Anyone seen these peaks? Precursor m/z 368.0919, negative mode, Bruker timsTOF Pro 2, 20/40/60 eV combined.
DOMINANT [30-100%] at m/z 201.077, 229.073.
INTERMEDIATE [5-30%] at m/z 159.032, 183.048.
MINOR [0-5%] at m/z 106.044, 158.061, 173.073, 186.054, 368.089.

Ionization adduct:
[M-H]-
Candidate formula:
C18H16ClN5O2
Compound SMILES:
Cc1n[nH]c2ncc(NC(=O)C3CC(=O)N(c4ccccc4Cl)C3)cc12
